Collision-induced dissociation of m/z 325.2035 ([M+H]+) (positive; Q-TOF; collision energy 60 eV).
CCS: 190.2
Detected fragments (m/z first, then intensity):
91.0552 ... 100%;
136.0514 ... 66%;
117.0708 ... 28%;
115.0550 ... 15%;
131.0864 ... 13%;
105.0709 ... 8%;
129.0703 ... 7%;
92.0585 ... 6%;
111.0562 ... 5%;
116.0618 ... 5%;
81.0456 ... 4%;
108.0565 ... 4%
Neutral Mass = 324.1950
Precursor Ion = C19H25N4O+
Fragments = 136.0514 C6H6N3O+; 131.0864 C10H11+; 129.0703 C10H9+; 117.0708 C9H9+; 115.0550 C9H7+; 111.0562 C5H7N2O+; 105.0709 C8H9+; 91.0552 C7H7+
Diagnostic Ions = 91.0552 = benzyl/tropylium
Formula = C19H24N4O
Rdbe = 10
Groups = urea, benzene ring, piperidine
Smiles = Cc1nnccc1NC(=O)N1CCC(CCc2ccccc2)CC1
